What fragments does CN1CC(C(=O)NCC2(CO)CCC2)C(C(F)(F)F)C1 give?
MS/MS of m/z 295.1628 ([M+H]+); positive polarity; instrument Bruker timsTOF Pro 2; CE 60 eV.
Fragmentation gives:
152.0691/100[C6H9F3N+]  109.0265/46[C4H4F3+]  112.0563/45  89.0202/36[C4H3F2+]  137.0214/29[C5H4F3O+]  150.0533/26[C6H7F3N+]  130.0472/24  82.0661/19[C5H8N+]  79.0547/14[C6H7+]  81.0704/9[C6H9+]  132.0623/7[C6H8F2N+]  103.0364/5[C5H5F2+]  80.0503/5  77.0390/4[C6H5+]  81.0576/4[C5H7N+]  91.0362/3[C4H5F2+]
Collision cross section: 165.7
